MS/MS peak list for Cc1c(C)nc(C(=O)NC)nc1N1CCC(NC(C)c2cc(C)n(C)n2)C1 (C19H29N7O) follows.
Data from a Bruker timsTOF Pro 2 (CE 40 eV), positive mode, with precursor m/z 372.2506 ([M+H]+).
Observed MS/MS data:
1) 250.1668  82 <C12H20N5O+>
2) 233.1422  21
3) 232.1563  12 <C12H18N5+>
4) 222.1359  8 <C10H16N5O+>
5) 205.1096  13 <C10H13N4O+>
6) 191.1301  16 <C10H15N4+>
7) 163.0986  22 <C8H11N4+>
8) 123.0920  100 <C7H11N2+>
